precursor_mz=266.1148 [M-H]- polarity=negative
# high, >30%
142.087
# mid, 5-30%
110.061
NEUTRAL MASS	267.1219
FORMULA	C12H17N3O4
PRECURSOR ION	C12H16N3O4-
FRAGMENTS	142.087 C7H12NO2-; 110.061 C6H8NO-
SMILES	COC(C(=O)Nc1ccn(CC(=O)O)n1)C1CCC1
NAME	2-[3-(2-cyclobutyl-2-methoxyacetamido)-1H-pyrazol-1-yl]acetic acid
INSTRUMENT	Bruker timsTOF Pro 2
COLLISION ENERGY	40 eV
CCS	173.9
